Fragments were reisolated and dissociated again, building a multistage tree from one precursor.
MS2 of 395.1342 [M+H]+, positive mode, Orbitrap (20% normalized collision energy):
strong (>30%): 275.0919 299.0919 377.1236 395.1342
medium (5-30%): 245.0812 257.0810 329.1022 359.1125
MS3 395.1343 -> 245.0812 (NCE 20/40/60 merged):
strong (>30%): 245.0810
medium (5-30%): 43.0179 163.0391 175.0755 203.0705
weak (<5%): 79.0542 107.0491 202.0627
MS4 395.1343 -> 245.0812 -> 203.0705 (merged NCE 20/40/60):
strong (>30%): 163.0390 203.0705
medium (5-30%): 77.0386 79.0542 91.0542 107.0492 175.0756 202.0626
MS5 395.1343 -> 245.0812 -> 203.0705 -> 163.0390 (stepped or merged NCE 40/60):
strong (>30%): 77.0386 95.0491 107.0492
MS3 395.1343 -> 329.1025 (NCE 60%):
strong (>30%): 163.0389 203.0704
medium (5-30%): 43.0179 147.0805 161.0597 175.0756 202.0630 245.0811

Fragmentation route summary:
C19H23O9+ -(C5H10O5)-> C14H13O4+ -(C2H2O)-> C12H11O3+ -(C3H4)-> C9H7O3+
C19H23O9+ -(CH6O3)-> C18H17O6+
formula	C19H22O9
class	Organooxygen compounds / Carbohydrates and carbohydrate conjugates
name	Aloeresin B
smiles	CC(=O)Cc1cc(=O)c2c(C)cc(O)c(C3OC(CO)C(O)C(O)C3O)c2o1
main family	Asphodelaceae
